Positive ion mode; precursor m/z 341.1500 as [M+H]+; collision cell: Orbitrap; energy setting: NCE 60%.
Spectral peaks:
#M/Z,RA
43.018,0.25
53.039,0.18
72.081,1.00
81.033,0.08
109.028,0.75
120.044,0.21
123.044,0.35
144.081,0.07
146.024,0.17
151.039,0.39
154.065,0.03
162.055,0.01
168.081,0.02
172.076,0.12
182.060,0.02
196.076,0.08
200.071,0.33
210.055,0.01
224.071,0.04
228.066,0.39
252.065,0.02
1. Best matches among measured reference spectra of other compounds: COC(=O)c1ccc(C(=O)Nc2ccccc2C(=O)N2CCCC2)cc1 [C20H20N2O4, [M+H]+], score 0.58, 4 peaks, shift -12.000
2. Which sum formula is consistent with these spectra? C19H20N2O4
3. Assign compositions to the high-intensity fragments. 228.066 C13H10NO3+, 151.039 C8H7O3+, 123.044 C7H7O2+, 109.028 C6H5O2+, 72.081 C4H10N+
4. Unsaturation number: 11
5. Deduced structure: Cc1cc(=O)oc(C)c1C(=O)Nc1ccccc1C(=O)N1CCCC1
